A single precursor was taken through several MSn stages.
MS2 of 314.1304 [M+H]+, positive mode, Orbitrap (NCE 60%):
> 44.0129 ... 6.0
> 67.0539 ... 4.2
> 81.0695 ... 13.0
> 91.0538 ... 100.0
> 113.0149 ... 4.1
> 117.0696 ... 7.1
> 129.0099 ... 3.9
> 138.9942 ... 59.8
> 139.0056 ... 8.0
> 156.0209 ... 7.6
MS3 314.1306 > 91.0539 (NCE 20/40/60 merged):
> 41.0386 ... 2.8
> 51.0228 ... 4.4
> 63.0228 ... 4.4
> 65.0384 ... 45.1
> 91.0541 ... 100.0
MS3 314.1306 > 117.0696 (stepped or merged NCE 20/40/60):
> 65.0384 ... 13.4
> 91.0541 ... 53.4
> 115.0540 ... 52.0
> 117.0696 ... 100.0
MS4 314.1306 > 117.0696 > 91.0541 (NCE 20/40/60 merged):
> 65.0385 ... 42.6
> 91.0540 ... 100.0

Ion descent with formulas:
C19H21ClNO+ -(C12H14ClNO)-> C7H7+
C19H21ClNO+ -(C10H12ClNO)-> C9H9+ -(C2H2)-> C7H7+
Formula: C19H20ClNO
Smiles: O=C(NCC1(c2ccccc2)CCCC1)c1ccc(Cl)cc1
